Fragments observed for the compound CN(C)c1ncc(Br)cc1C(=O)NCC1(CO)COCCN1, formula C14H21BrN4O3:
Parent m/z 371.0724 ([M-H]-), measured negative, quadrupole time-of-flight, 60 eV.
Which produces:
idx, mass/charge, INTENSITY, assignment
1, 78.9192, 1000, Br-
2, 84.0450, 79, C4H6NO-
3, 95.0631, 64, C5H7N2-
4, 267.0678, 49, 
CCS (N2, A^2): 180.2
